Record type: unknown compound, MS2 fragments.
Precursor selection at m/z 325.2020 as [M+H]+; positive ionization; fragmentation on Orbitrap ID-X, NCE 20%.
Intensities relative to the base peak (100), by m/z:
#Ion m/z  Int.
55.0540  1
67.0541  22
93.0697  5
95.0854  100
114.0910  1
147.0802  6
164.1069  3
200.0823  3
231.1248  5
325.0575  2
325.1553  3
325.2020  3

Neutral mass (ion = [M+H]+): 325.2020 - 1.0073 = 324.1947 Da.
5 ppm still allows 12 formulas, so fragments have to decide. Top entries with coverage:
C9H22F2N10O +0.3 ppm, 100%
C19H32S2 +0.6 ppm, 92%
C19H24N4O -0.9 ppm, 100%
C18H28O5 +3.2 ppm, 92%
C16H25FN4O2 -4.4 ppm, 95%
Parsimony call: C19H24N4O (-0.9 ppm, RDBE 10) beats C9H22F2N10O, which covers the fragments equally but needs more heteroatom kinds.
Main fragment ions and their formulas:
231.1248 C12H15N4O+, loss of C7H10
95.0854 C7H11+, loss of C12H14N4O
93.0697 C7H9+, loss of C12H16N4O
67.0541 C5H7+, loss of C14H18N4O
The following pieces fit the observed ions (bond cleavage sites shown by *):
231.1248 *N(C)C(=O)Nc1nn(-c2ccccc2)cc1C
95.0854 *C(C1CC1)C1CC1
93.0697 *C(C1CC1)C1CC1
With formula C19H24N4O, the structure that explains the spectrum is Cc1cn(-c2ccccc2)nc1NC(=O)N(C)C(C1CC1)C1CC1.
